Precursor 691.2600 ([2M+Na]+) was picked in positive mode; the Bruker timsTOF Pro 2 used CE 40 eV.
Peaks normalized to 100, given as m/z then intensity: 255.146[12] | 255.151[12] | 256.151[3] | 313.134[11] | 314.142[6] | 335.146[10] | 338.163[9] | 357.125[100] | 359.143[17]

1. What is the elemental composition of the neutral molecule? C17H22N2O3S
2. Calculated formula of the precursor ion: C34H44N4NaO6S2+
3. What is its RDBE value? 8
4. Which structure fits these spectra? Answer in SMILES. C1C=C(CC(=O)N2CCC(c3ncc(C(=O)O)s3)CC2)CCC1
